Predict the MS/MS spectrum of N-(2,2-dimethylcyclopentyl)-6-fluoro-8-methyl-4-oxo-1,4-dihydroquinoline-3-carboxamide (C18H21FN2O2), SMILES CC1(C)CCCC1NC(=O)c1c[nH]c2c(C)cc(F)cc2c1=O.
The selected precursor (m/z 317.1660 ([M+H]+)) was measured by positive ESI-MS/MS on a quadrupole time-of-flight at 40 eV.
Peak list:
data = [
    (97.1018,2),
    (148.0566,4),
    (176.0518,6),
    (203.0625,20),
    (204.0464,100)
]
